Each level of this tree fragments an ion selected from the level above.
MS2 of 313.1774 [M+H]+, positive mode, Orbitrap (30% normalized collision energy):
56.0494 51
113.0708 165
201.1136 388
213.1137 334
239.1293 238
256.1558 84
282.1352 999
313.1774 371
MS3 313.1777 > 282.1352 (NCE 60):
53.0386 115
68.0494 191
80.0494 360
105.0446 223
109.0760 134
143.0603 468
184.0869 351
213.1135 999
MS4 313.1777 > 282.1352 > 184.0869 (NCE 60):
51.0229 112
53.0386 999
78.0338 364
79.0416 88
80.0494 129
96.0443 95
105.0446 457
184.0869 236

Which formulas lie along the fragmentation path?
C16H21N6O+ -(CH5N)-> C15H16N5O+ -(C4H6N2O)-> C11H10N3+
1. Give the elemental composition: C16H20N6O
2. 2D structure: CNC(=O)NC1CN(c2nc(-c3ccncc3)nc(C)c2C)C1
